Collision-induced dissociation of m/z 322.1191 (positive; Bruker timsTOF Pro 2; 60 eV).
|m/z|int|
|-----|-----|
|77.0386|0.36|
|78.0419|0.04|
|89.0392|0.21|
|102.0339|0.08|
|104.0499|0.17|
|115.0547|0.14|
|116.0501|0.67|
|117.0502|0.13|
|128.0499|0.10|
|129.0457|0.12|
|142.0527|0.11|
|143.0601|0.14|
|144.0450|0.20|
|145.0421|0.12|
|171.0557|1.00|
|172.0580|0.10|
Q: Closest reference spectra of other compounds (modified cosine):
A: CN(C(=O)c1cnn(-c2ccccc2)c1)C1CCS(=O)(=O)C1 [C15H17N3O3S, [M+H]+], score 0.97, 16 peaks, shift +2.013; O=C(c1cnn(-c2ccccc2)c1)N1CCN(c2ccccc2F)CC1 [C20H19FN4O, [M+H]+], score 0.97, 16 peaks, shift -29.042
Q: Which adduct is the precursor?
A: [M+H]+
Q: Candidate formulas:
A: C18H15N3O3 (+1.5 ppm), C15H16FN3O4 (-2.1 ppm), C7H21ClFN7O2S (-9.9 ppm); 53 CHNOPSFCl formulas within 10 ppm
Q: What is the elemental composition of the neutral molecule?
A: C18H15N3O3
Q: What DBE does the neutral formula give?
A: 13
Q: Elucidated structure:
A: Cc1ccc(C(=O)O)cc1NC(=O)c1cnn(-c2ccccc2)c1
